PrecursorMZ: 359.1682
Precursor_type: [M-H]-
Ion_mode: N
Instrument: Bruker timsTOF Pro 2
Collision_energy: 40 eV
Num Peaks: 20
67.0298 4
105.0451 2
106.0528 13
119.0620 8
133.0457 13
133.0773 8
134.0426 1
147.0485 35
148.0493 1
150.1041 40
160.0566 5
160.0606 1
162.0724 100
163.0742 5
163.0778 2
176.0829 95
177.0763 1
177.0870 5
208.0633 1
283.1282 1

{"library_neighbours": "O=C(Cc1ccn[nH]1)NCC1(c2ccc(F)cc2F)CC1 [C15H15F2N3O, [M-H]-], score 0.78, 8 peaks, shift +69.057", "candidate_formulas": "C19H22F2N4O (-1.9 ppm), C13H30ClFN4O2S (-2.0 ppm), C16H23F3N4O2 (-5.1 ppm); 62 CHNOPSFCl formulas within 10 ppm", "formula": "C19H22F2N4O", "name": "N-{[1-(2,4-difluorophenyl)cyclopropyl]methyl}-2-(1H-pyrazol-4-yl)piperidine-1-carboxamide", "smiles": "O=C(NCC1(c2ccc(F)cc2F)CC1)N1CCCCC1c1cn[nH]c1"}
